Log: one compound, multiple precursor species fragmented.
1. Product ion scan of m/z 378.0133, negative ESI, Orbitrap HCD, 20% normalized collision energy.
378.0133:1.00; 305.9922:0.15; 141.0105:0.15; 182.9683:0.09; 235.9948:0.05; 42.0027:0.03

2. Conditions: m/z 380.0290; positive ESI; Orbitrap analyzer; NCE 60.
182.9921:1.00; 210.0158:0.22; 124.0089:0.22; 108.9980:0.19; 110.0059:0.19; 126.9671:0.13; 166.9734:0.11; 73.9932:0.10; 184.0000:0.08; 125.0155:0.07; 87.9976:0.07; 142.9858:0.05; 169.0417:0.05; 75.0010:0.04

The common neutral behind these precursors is 379.0206 from 378.0133 as [M-H]-, 379.0217 from 380.0290 as [M+H]+.
Question: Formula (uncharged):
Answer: C16H14ClN3O2S2
Question: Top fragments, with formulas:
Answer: from the [M-H]- precursor, 305.9922 C13H9ClN3S2-
Question: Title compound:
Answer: 2-(4-chloro-2-methylphenoxy)-N-(5-thien-2-yl-1,3,4-thiadiazol-2-yl)propanamide
Question: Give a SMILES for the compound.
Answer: Cc1cc(Cl)ccc1OC(C)C(=O)Nc1nnc(-c2cccs2)s1
